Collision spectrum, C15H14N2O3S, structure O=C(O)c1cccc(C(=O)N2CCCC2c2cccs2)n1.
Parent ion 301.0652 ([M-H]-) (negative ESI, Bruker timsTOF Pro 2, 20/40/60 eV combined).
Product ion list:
mz,intensity
82.995,15
150.038,8
160.023,61
173.072,16
188.017,73
230.064,9
257.075,48
301.065,100
CCS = 180.4
